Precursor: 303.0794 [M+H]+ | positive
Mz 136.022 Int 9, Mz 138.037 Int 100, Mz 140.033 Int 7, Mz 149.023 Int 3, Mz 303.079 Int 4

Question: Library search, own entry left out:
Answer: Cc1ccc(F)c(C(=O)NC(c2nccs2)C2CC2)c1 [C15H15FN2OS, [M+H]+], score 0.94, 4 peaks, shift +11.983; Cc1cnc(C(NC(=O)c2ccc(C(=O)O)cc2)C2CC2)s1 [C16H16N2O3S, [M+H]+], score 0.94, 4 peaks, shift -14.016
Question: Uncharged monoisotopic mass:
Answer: 302.0725
Question: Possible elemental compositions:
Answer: C15H14N2O3S (-1.3 ppm), C13H8F2N6O (-2.1 ppm), C10H12ClFN6O2 (+8.9 ppm); 59 CHNOPSFCl formulas within 10 ppm
Question: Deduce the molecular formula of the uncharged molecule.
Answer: C15H14N2O3S
Question: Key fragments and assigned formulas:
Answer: 149.023 C8H5O3+; 138.037 C7H8NS+; 136.022 C7H6NS+
Question: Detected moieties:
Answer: carboxylic acid; amide; benzene ring; thiazole
Question: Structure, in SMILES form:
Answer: C(NC(=O)c1cccc(C(=O)O)c1)(c1nccs1)C1CC1
Question: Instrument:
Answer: Bruker timsTOF Pro 2
Question: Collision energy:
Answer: 20 eV
Question: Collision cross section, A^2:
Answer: 170.8
